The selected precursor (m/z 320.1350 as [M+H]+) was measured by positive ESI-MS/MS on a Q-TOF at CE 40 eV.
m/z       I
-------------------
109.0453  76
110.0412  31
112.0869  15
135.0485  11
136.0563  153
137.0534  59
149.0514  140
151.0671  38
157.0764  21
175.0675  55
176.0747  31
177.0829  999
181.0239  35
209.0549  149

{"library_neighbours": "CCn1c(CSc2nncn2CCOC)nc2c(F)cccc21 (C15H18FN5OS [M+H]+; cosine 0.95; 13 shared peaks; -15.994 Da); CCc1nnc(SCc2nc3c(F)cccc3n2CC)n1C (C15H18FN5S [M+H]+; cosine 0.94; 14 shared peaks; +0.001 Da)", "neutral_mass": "319.1267", "candidate_formulas": "C15H18FN5S (+3.2 ppm), C17H16F3N3 (-6.0 ppm), C12H16F3N5O2 (+6.6 ppm), C13H22ClN3O4 (-6.8 ppm); 39 CHNOPSFCl formulas within 10 ppm", "formula": "C15H18FN5S", "diagnostic_ions": "109.0453 = fluorobenzyl", "smiles": "CCn1c(CSc2nncn2C(C)C)nc2c(F)cccc21"}
